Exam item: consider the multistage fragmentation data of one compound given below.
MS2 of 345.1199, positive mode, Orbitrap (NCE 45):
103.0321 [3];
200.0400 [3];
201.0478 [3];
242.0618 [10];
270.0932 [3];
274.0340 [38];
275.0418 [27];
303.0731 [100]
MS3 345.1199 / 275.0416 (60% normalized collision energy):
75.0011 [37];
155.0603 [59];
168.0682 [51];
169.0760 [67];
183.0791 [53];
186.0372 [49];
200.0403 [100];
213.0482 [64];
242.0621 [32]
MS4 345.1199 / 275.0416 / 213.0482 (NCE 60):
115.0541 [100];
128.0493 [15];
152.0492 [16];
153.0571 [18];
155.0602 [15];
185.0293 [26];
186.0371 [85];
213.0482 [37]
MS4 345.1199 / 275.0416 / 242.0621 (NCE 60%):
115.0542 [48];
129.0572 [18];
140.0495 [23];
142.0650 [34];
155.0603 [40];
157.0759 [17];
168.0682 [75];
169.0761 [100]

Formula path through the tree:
C17H21N4S2+, minus C5H10 gives C12H11N4S2+, minus H2N2S gives C12H9N2S+
C17H21N4S2+, minus C5H10 gives C12H11N4S2+, minus HS gives C12H10N4S+
PRECURSOR_TYPE:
[M+H]+
Empirical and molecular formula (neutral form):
C17H20N4S2
Give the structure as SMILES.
c1(-c2nnc(SC(C)C)n2CC)cc(-c2ccccc2)sc1N
